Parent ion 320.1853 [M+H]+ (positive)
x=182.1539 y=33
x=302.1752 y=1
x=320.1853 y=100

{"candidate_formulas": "C18H25NO4 (-1.0 ppm), C19H26FNS (+3.2 ppm), C15H26FNO5 (-4.6 ppm); 12 CHNOPSFCl formulas within 5 ppm", "formula": "C18H25NO4", "smiles": "O=C(O)c1ccccc1OCCN1CCCC2(CCOCC2)C1", "instrument": "Orbitrap ID-X", "collision_energy": "NCE 20"}
